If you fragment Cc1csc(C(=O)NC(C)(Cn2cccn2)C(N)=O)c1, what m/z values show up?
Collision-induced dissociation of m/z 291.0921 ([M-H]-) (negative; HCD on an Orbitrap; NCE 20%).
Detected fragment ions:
mass;abundance
41.998;0.15
67.030;0.21
97.011;0.06
125.035;0.06
140.017;0.06
150.067;0.06
180.048;0.13
193.072;0.64
273.081;0.02
291.092;1.00
